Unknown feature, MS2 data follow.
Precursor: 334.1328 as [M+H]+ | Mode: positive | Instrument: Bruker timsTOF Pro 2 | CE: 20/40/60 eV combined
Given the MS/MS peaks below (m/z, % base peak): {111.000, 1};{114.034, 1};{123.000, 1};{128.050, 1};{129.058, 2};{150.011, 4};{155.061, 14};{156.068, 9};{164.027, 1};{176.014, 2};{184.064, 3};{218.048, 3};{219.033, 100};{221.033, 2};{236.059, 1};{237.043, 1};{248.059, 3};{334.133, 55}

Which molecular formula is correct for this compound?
C17H20ClN3O2
Q: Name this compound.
1-(3-chlorophenyl)-5-methyl-N-[(3-methyloxolan-3-yl)methyl]-1H-pyrazole-3-carboxamide
Annotation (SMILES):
Cc1cc(C(=O)NCC2(C)CCOC2)nn1-c1cccc(Cl)c1
